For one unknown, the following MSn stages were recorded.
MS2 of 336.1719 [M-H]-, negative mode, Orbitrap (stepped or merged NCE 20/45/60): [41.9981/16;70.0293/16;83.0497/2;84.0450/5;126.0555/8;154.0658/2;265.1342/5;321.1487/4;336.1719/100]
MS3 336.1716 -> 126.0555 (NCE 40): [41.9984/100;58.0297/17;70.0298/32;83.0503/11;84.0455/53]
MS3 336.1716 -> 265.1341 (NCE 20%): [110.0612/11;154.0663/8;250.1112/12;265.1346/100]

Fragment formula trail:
C20H22N3O2- -(C14H14N2)-> C6H8NO2-
C20H22N3O2- -(C3H5NO)-> C17H17N2O-
Q: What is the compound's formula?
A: C20H23N3O2
Q: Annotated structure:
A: CC(NC(=O)C1(C)CCC(=O)NC1)c1ccc(-c2cccnc2)cc1
